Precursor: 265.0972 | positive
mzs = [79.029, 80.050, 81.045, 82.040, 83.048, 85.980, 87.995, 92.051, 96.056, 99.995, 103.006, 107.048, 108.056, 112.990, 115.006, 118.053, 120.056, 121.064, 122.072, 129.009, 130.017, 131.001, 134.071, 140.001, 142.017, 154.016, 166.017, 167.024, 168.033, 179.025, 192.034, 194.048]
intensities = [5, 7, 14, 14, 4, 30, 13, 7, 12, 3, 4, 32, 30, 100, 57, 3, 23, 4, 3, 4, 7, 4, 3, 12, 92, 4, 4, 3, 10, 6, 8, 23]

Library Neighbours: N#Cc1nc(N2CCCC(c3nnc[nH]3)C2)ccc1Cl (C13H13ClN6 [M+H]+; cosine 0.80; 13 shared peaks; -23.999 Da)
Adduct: [M+H]+
Formula: C11H13ClN6
Fragments: 194.048 C9H9ClN3+, 142.017 C5H5ClN3+, 120.056 C6H6N3+, 115.006 C4H4ClN2+, 112.990 C4H2ClN2+, 108.056 C5H6N3+, 107.048 C5H5N3+, 82.040 C3H4N3+
Groups: piperidine, pyrimidine, aryl chloride
Name: 5-chloro-2-[4-(4H-1,2,4-triazol-3-yl)piperidin-1-yl]pyrimidine
Smiles: Clc1cnc(N2CCC(c3nnc[nH]3)CC2)nc1
Instrument: Bruker timsTOF Pro 2
Collision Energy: 60 eV
Ccs: 158.2
